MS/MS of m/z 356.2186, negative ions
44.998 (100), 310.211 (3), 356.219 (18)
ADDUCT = [M+HCOO]-
NEUTRAL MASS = 311.2209
FORMULA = C16H29N3O3
SMILES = CC(C)CC(=O)N1CCC(NC(=O)NC2CCOCC2)CC1
NAME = 3-[1-(3-methylbutanoyl)piperidin-4-yl]-1-(oxan-4-yl)urea
INSTRUMENT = Orbitrap ID-X
COLLISION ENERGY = NCE 15
